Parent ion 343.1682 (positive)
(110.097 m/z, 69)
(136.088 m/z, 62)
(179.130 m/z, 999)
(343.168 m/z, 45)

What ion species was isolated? [M+H]+
Monoisotopic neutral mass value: 342.1604
Possible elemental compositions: C17H19FN6O (+1.4 ppm), C18H27ClO4 (+3.3 ppm), C12H25F2N4O3P (-6.8 ppm); 55 CHNOPSFCl formulas within 10 ppm
Formula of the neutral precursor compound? C17H19FN6O
Elemental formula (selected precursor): C17H20FN6O+
RDBE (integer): 11
Putative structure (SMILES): Fc1ccccc1-c1noc(CN2CCCC(Cn3cncn3)C2)n1
Which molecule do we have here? 1-{[3-(2-fluorophenyl)-1,2,4-oxadiazol-5-yl]methyl}-3-[(1H-1,2,4-triazol-1-yl)methyl]piperidine
Instrument: Bruker timsTOF Pro 2
Energy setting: 20/40/60 eV combined
Collision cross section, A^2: 177.7
